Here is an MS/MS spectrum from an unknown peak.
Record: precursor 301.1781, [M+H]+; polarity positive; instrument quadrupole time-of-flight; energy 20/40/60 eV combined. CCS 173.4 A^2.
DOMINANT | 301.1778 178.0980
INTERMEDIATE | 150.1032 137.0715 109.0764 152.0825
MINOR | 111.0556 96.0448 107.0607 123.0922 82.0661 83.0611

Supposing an [M+H]+ ion, M works out to 301.1781 - 1.0073 = 300.1708 Da.
Formula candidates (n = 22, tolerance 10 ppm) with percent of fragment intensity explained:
C12H21FN6O2 -0.6 ppm, 95%
C13H25N4O2P -2.3 ppm, 95%
C14H25ClN4O -2.9 ppm, 64%
C15H20N6O +3.2 ppm, 95%
C12H24N6OS -8.0 ppm, 95%
Equal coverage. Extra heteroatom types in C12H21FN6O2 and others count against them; C15H20N6O stands (+3.2 ppm, RDBE 9).
Fragment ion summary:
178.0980 C9H12N3O+, loss of C6H9N3
152.0825 C7H10N3O+, loss of C8H11N3
150.1032 C8H12N3+, loss of C7H9N3O
137.0715 C7H9N2O+, loss of C8H12N4
109.0764 C6H9N2+, loss of C9H12N4O
Q: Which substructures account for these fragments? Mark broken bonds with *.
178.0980 *CCN(CC*)c1cc(OC)ncn1
109.0764 *c1nc(C)ncc1C
Solution: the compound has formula C15H20N6O and SMILES COc1cc(N2CCN(c3nc(C)ncc3C)CC2)ncn1.
